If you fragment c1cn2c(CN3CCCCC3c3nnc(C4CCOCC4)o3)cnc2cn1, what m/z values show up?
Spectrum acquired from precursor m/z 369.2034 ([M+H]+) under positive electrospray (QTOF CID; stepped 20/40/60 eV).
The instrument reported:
             m/z (Th)    relative abundance            annotation
-----------------------------------------------------------------
             120.0567                    21               C6H6N3+
             132.0568                   999               C7H6N3+
             139.0876                    95             C7H11N2O+
             215.1300                   129             C12H15N4+
             250.1559                    73           C13H20N3O2+
             369.2042                   192           C19H25N6O2+
